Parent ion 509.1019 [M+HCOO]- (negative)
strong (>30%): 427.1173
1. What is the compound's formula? C22H18Cl2N8
2. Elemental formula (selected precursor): C23H19Cl2N8O2-
3. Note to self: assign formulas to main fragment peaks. 427.1173 C22H16ClN8-
4. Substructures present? nitrile; benzene ring; pyridine; imidazole; pyrimidine; aryl chloride
5. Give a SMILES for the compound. Cc1cnc(-c2cnc(NCCNc3ccc(C#N)cn3)nc2-c2ccc(Cl)cc2Cl)[nH]1
6. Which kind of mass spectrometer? Orbitrap ID-X
7. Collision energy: NCE 15%
